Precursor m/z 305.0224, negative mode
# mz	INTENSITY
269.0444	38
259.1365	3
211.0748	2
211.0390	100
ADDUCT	[M+Cl]-
FORMULA	C15H10O5
FRAGMENTS	269.0444 C15H9O5-
SMILES	O=C(O)COc1ccc2c(=O)c3ccccc3oc2c1
INSTRUMENT	Orbitrap ID-X
COLLISION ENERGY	stepped or merged NCE 15/20/60
